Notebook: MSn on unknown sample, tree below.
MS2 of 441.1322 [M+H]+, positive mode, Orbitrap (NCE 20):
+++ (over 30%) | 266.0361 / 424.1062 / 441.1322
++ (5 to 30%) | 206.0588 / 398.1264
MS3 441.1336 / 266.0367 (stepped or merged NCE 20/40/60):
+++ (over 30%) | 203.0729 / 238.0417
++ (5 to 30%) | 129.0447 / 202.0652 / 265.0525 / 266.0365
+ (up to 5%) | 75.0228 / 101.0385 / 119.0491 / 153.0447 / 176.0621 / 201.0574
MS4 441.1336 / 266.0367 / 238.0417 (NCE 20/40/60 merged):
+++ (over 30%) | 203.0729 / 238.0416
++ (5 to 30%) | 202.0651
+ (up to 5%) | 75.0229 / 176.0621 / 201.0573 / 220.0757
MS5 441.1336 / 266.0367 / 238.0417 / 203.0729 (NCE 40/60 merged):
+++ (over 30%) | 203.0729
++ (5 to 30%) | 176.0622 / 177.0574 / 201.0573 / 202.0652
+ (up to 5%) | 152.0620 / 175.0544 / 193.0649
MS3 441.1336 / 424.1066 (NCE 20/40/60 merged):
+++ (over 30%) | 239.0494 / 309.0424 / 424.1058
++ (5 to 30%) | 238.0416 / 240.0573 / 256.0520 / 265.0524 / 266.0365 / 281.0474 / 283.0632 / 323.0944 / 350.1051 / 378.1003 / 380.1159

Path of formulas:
C22H22ClN4O4+, minus C6H13N3O3 gives C16H9ClNO+, minus CO gives C15H9ClN+, minus Cl gives C15H9N+
C22H22ClN4O4+, minus H3N gives C22H19ClN3O4+
formula: C22H21ClN4O4
smiles: NC(=O)NCCCC(NC(=O)c1cc(-c2ccc(Cl)cc2)nc2ccccc12)C(=O)O
name: EiM08-22269
